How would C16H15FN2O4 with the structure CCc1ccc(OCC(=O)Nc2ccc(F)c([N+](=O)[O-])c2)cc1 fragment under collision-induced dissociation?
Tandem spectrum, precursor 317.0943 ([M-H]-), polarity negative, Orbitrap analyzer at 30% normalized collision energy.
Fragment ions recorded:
INTENSE | 121.0658,156.0101,259.0879
MODERATE | 155.0262,196.0048,317.0930
